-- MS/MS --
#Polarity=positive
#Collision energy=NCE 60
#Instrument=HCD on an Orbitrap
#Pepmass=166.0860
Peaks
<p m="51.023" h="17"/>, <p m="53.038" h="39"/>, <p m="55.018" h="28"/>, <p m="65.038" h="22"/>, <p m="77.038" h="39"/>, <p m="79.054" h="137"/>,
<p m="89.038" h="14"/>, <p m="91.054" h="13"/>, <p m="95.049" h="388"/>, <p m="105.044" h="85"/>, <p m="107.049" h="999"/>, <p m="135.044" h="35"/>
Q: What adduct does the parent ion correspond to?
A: [M+H]+
Q: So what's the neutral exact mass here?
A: 165.0790
Q: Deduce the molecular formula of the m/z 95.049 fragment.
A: C6H7O+
Q: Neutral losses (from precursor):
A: CH5N (methylamine) to 135.044
Q: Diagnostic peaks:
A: 77.038 = phenyl
Q: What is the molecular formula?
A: C9H11NO2
Q: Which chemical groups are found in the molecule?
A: carboxylic acid; secondary amine; benzene ring
Q: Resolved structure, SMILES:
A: CNCc1ccc(C(=O)O)cc1
